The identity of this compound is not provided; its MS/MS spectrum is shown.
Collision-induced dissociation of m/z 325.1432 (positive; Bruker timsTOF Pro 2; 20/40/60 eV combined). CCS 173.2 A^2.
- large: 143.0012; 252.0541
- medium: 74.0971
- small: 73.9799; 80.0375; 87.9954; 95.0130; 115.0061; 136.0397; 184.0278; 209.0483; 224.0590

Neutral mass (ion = [M+H]+): 325.1432 - 1.0073 = 324.1359 Da.
Mass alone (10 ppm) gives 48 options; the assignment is C15H21ClN4O2, error +1.9 ppm, RDBE 7.
Consistent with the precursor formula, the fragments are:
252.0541 C11H11ClN3O2+, loss of diethylamine (C4H11N)
184.0278 C7H7ClN3O+, loss of C8H15NO
143.0012 C5H4ClN2O+, loss of C10H18N2O
136.0397 C7H6NO2+, loss of C8H16ClN3
74.0971 C4H12N+, loss of C11H10ClN3O2
Suggested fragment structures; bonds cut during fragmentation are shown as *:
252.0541 *C(CNC(=O)c1c(Cl)cnn1C)c1ccco1
184.0278 *C(*)CNC(=O)c1c(Cl)cnn1C
143.0012 *C(=O)c1c(Cl)cnn1C
136.0397 *C(=O)NCC(*)c1ccco1
The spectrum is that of 4-chloro-N-[2-(diethylamino)-2-(furan-2-yl)ethyl]-1-methyl-1H-pyrazole-5-carboxamide, C15H21ClN4O2, SMILES CCN(CC)C(CNC(=O)c1c(Cl)cnn1C)c1ccco1.
